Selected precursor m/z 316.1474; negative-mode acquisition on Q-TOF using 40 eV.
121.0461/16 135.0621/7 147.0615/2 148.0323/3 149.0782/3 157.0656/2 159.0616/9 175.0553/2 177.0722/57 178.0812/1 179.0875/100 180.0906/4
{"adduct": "[M-H]-", "candidate_formulas": "C17H20FN3O2 (+2.3 ppm), C12H26F2NO4P (-6.5 ppm), C14H21F6N (-9.9 ppm); 32 CHNOPSFCl formulas within 10 ppm", "formula": "C17H20FN3O2", "fragments": "179.0875 C11H12FO-, 177.0722 C11H10FO-, 159.0616 C11H8F-, 135.0621 C9H8F-, 121.0461 C8H6F-", "smiles": "CCn1cc(NC(=O)C2(c3cccc(F)c3)CCOCC2)cn1"}
